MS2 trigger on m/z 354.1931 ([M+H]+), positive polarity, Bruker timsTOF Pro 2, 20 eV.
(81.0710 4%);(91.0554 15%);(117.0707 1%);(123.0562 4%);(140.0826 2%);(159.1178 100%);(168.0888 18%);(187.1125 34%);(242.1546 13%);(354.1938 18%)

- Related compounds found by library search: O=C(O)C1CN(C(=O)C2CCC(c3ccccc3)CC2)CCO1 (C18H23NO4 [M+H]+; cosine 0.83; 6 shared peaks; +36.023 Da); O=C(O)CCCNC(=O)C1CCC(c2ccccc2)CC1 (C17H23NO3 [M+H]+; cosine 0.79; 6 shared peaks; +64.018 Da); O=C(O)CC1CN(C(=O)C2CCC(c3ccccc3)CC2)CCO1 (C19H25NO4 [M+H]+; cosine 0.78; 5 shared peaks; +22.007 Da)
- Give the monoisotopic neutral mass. 353.1852
- Which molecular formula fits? C19H23N5O2
- Class-specific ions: 91.0554 = benzyl/tropylium
- Functional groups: amide; benzene ring
- Structure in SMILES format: NC(=O)c1cn(C2CN(C(=O)C3CCC(c4ccccc4)CC3)C2)nn1
- Any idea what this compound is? 1-[1-(4-phenylcyclohexanecarbonyl)azetidin-3-yl]-1H-1,2,3-triazole-4-carboxamide
